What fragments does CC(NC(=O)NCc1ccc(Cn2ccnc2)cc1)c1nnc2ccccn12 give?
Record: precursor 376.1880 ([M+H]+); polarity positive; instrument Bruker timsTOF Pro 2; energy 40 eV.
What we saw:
91.055 / 69 [C7H7+]; 93.045 / 8; 120.056 / 20 [C6H6N3+]; 146.072 / 100 [C8H8N3+]; 171.093 / 27 [C11H11N2+]; 189.078 / 15 [C9H9N4O+]
CCS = 177.5
